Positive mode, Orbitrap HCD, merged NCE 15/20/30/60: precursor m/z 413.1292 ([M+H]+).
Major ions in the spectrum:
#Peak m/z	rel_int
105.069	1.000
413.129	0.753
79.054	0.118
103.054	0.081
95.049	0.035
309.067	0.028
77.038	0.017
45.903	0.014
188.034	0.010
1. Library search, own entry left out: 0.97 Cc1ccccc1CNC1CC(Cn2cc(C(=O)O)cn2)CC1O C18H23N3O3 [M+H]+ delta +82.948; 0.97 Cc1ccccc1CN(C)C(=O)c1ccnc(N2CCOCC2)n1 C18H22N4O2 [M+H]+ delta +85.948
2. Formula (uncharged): C25H17FN2O3
3. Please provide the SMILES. O=c1c2ccccc2oc2nc(-c3ccccc3F)n(CCc3ccccc3)c(=O)c12
